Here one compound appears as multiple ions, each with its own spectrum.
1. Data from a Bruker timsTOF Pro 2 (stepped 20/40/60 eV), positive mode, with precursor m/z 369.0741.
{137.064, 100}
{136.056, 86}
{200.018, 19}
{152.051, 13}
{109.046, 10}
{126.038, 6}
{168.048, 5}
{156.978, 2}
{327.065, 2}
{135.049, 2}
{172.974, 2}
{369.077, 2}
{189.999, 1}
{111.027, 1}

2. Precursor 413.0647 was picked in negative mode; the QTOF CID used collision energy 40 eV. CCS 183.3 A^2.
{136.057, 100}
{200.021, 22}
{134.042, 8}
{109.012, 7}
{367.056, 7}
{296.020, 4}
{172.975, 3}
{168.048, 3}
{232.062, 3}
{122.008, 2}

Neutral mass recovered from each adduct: 368.0668 from 369.0741 as [M+H]+; 368.0665 from 413.0647 as [M+HCOO]-.
Suggest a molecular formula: C16H17FN2O3S2. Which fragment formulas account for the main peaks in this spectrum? from the [M+H]+ precursor, 200.018 C8H7FNO2S+; 168.048 C8H10NOS+; 136.056 C8H7FN+; 109.046 C7H6F+. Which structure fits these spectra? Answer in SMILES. CC(=O)NCCc1ccc(S(=O)(=O)N2CCc3c(F)cccc32)s1.
